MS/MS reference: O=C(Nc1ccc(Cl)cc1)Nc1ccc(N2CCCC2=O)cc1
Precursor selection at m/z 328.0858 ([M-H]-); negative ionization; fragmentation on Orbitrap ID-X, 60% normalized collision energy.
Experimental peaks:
126.011 / 100%; 175.087 / 74%; 41.998 / 10% (CNO-); 133.040 / 6%; 147.056 / 4%; 106.053 / 4%; 67.018 / 3% (C4H3O-)
